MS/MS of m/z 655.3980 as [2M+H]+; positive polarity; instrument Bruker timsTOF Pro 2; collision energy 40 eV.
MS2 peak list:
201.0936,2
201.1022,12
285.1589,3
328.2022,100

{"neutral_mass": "327.1947", "formula": "C19H25N3O2", "groups": "amide, primary amine, benzene ring, indole, morpholine", "smiles": "NCCCn1ccc2cc(C(=O)N3CCOCC34CCC4)ccc21", "name": "3-(5-{8-oxa-5-azaspiro[3.5]nonane-5-carbonyl}-1H-indol-1-yl)propan-1-amine"}
